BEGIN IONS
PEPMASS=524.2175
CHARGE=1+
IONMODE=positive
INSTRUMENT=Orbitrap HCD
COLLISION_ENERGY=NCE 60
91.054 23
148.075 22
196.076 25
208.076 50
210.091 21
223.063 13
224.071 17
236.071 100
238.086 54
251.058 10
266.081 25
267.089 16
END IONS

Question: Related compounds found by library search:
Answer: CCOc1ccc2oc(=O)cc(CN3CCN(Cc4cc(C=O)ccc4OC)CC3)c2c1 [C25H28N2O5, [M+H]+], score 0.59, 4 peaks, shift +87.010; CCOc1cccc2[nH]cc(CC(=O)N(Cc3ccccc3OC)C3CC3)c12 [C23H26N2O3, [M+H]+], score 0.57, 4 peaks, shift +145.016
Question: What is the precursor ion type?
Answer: [M+H]+
Question: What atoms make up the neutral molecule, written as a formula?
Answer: C31H29N3O5
Question: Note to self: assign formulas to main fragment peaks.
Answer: 238.086 C15H12NO2+, 236.071 C15H10NO2+, 208.076 C14H10NO+
Question: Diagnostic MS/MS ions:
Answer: 91.054 = benzyl/tropylium
Question: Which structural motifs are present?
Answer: amide; lactam; phenol; methoxy; aniline nitrogen; benzene ring
Question: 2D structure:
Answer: COc1ccc(C2Nc3cccc(O)c3C(=O)N2Cc2ccccc2)cc1COc1ccc(NC(C)=O)cc1
